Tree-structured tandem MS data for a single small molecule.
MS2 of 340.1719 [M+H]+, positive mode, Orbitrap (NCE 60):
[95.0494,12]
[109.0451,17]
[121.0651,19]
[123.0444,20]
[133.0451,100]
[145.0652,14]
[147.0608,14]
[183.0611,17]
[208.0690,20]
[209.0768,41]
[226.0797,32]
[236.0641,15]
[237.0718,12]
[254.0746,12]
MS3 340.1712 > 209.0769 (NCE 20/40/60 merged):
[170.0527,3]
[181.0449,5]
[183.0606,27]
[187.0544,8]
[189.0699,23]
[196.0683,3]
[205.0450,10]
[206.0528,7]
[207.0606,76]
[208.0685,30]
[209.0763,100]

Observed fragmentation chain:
C21H23FNO2+ -(C6H13NO2)-> C15H10F+
{"formula": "C21H22FNO2", "smiles": "COc1ccc2c(c1)C(c1ccc(F)cc1)=C(CN1CCCC1)CO2"}
